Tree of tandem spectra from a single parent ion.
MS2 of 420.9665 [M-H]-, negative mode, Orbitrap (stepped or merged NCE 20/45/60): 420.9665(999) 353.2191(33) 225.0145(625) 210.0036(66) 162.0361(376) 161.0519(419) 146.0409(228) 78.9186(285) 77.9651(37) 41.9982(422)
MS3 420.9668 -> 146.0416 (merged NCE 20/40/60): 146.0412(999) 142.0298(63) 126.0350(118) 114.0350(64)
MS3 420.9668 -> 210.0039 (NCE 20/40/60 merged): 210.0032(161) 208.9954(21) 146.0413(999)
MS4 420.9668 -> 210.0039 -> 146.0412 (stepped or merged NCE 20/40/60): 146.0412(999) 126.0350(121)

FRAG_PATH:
C17H11BrFN2O3S- -(C8H6BrNO3S)-> C9H5FN-
C17H11BrFN2O3S- -(C8H6BrNO)-> C9H5FNO2S- -(O2S)-> C9H5FN-
1. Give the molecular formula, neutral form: C17H12BrFN2O3S
2. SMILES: O=C(Cc1ccc(Br)cc1)NS(=O)(=O)c1ccc(F)c2ncccc12
